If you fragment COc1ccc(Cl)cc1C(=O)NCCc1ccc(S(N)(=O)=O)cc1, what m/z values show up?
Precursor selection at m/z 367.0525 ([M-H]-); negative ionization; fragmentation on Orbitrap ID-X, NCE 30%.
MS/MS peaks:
strong, 30-100%: 170.001. medium, 5-30%: 126.995. weak, 0-5%: 41.998	151.990.
